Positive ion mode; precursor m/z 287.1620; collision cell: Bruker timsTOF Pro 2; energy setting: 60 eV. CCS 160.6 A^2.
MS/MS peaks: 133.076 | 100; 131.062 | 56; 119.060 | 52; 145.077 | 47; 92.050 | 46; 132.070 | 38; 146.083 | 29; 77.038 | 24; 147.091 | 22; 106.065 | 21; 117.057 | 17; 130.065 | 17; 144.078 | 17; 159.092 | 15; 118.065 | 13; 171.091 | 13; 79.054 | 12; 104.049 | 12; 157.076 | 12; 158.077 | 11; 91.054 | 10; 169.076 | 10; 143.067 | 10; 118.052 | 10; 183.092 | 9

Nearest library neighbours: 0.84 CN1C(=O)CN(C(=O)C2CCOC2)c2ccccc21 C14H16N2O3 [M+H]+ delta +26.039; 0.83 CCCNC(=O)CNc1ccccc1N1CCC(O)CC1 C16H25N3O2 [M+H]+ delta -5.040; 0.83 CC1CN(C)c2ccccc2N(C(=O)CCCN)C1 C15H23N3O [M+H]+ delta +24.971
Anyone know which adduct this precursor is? [M+H]+
Which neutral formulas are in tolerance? C14H18N6O (+1.8 ppm), C10H24ClFN4O2 (-8.6 ppm), C16H27ClS (+8.8 ppm), C11H22N6OS (-10.0 ppm); 20 CHNOPSFCl formulas within 10 ppm
Write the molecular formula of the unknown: C14H18N6O
What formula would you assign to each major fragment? 147.091 C9H11N2+; 146.083 C9H10N2+; 145.077 C9H9N2+; 133.076 C8H9N2+; 132.070 C8H8N2+; 119.060 C7H7N2+; 92.050 C6H6N+; 77.038 C6H5+
Functional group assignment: amide, aniline nitrogen, benzene ring
Which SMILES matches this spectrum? CC1CCN(C)c2ccccc2N1C(=O)Cn1cnnn1
Compound: 1-(2,5-dimethyl-2,3,4,5-tetrahydro-1H-1,5-benzodiazepin-1-yl)-2-(1H-1,2,3,4-tetrazol-1-yl)ethan-1-one
